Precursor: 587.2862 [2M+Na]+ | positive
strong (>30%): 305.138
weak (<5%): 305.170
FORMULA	C16H18N4O
FRAGMENTS	305.138 C16H18N4NaO+
INSTRUMENT	Bruker timsTOF Pro 2
COLLISION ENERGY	40 eV
CCS	252.9
